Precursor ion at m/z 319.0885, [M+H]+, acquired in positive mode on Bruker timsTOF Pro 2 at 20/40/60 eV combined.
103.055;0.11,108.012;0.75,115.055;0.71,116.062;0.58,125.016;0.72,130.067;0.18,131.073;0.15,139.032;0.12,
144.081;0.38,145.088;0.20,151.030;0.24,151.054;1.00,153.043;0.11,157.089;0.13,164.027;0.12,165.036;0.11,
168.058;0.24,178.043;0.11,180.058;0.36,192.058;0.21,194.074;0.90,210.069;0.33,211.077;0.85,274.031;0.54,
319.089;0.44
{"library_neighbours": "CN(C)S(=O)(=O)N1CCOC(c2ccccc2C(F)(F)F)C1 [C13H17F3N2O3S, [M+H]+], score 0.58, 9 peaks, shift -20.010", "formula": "C13H19ClN2O3S", "fragments": "194.074 C11H13ClN+, 125.016 C7H6Cl+, 108.012 C2H6NO2S+", "diagnostic_ions": "125.016 = chlorobenzyl", "smiles": "S(=O)(=O)(N(C)C)N1CCOC(c2cccc(Cl)c2)C1C"}
